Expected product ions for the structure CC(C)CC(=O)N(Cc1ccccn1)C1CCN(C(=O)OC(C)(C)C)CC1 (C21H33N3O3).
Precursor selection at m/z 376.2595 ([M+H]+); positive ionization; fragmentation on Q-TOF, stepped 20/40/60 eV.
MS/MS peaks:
strong (>30%): 84.0811 [C5H10N+] 109.0769 [C6H9N2+] 192.1503 [C11H18N3+] 320.1973 [C17H26N3O3+]
medium (5-30%): 92.0502 [C6H6N+] 193.1462 218.1292 [C12H16N3O+] 276.2073 [C16H26N3O+]
weak (<5%): 135.0559 [C7H7N2O+] 236.1402 [C12H18N3O2+] 376.2601 [C21H34N3O3+]
CCS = 200.9
